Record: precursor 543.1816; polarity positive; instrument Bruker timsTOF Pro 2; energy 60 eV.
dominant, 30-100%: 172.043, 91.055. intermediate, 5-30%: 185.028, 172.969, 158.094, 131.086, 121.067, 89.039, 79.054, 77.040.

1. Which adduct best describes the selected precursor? [2M+H]+
2. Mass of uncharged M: 271.0878
3. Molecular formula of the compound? C12H17NO4S
4. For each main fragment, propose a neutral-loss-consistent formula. 172.043 C7H10NO2S+, 91.055 C7H7+, 79.054 C6H7+
5. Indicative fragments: 91.055 = benzyl/tropylium; 77.040 = phenyl
6. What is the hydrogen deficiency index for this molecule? 5
7. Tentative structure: COCc1cccc(S(=O)(=O)NC2CCOC2)c1
